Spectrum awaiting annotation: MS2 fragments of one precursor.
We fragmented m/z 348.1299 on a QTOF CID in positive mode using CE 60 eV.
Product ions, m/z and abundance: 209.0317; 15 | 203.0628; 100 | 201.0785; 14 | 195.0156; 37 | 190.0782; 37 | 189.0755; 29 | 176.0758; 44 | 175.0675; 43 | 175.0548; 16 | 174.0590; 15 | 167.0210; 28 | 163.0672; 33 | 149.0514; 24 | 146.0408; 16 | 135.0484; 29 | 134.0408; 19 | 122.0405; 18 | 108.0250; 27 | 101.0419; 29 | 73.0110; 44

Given [M+H]+, one obtains M = 348.1299 - 1.0073 = 347.1226 Da.
Taking C16H18FN5OS from the 69 candidates at 10 ppm (+2.9 ppm error, RDBE 10).
Given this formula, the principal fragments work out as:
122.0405 C7H5FN+, loss of C9H14N4OS
108.0250 C6H3FN+, loss of C10H16N4OS
101.0419 C5H9S+, loss of C11H10FN5O
73.0110 C3H5S+, loss of C13H14FN5O
It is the C16H18FN5OS compound drawn as CSC1(C(=O)Nc2cc(-n3nnnc3C3CC3)ccc2F)CCC1.
